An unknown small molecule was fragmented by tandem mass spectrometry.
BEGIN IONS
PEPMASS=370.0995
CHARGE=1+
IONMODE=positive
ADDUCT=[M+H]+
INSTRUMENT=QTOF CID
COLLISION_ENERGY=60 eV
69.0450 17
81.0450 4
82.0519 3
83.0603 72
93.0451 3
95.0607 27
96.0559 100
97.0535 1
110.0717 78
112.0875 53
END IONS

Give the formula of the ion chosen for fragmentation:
C16H21ClN3O3S+
Q: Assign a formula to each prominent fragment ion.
110.0717 C5H8N3+; 96.0559 C4H6N3+; 83.0603 C4H7N2+
So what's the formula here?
C16H20ClN3O3S
Q: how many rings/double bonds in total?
8
Write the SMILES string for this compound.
Cn1cncc1CNS(=O)(=O)c1cc(Cl)ccc1OCCC1CC1
